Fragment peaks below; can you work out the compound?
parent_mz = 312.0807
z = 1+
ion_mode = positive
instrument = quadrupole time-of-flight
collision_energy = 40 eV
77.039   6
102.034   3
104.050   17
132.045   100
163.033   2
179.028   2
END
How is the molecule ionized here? [M+H]+. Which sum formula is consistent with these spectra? C16H13N3O2S. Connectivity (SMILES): Cc1sc2ncn(Cc3nc4ccccc4o3)c(=O)c2c1C.
